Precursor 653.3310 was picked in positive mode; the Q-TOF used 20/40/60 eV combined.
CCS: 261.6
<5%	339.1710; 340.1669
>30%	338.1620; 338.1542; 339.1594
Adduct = [2M+Na]+
Formula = C16H21N5O2
